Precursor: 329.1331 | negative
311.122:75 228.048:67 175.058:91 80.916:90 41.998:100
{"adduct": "[M-H]-", "candidate_formulas": "C18H22N2O2S (+0.5 ppm), C10H18N8O5 (+1.1 ppm), C16H24FO4P (+2.3 ppm), C15H20F2N2O4 (+3.8 ppm), C12H25Cl2FN4O (+4.3 ppm); 29 CHNOPSFCl formulas within 5 ppm", "formula": "C18H22N2O2S", "fragments": "311.122 C18H19N2OS-, 228.048 C13H10NOS-, 41.998 CNO-", "smiles": "Cc1c(Cc2ccccc2)sc(NC(=O)C(C)(C)C)c1C(N)=O", "name": "5-benzyl-2-[(2,2-dimethylpropanoyl)amino]-4-methyl-3-thiophenecarboxamide", "instrument": "Orbitrap ID-X", "collision_energy": "NCE 60%"}
